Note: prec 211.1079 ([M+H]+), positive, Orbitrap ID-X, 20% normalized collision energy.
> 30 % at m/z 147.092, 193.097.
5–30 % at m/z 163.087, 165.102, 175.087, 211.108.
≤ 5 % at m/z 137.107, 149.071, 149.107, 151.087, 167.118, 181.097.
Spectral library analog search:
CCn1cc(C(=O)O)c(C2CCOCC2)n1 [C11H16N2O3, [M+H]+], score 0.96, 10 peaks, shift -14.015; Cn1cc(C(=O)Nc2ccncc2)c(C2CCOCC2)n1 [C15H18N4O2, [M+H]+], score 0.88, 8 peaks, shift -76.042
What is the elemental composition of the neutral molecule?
C10H14N2O3
Assigned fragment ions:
193.097 C10H13N2O2+; 175.087 C10H11N2O+; 147.092 C9H11N2+
Canonical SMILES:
Cn1cc(C(=O)O)c(C2CCOCC2)n1
